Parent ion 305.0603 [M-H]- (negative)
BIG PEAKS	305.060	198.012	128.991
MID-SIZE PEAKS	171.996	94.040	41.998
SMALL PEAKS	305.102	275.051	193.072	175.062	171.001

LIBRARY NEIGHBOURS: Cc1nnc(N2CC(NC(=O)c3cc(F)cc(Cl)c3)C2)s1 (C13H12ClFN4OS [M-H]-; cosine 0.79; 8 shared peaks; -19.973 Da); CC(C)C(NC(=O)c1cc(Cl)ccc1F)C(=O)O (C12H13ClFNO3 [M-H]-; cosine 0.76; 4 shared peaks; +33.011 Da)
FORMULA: C14H12ClFN4O
PRECURSOR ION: C14H11ClFN4O-
SMILES: O=C(NC1CN(c2cnccn2)C1)c1cc(F)cc(Cl)c1
INSTRUMENT: Orbitrap ID-X
COLLISION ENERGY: merged NCE 20/30/60
